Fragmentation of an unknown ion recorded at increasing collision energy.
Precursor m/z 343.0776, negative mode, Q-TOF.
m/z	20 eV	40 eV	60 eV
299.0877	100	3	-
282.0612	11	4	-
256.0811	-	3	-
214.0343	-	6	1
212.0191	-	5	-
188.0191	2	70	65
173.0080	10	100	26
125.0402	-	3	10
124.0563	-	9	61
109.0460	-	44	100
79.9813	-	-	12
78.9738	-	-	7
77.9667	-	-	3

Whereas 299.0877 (C13H16FN2O3S-) is the most intense fragment under gentle conditions, 109.0460 (C7H6F-) prevails under harsh ones.
Note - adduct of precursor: [M-H]-. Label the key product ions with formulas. 299.0877 C13H16FN2O3S-, 282.0612 C13H13FNO3S-, 188.0191 C7H7FNO2S-, 173.0080 C7H6FO2S-, 109.0460 C7H6F-, 79.9813 H2NO2S-. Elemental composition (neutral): C14H17FN2O5S. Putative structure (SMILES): Cc1cc(S(=O)(=O)NCC2(CC(N)=O)CC2)cc(C(=O)O)c1F.
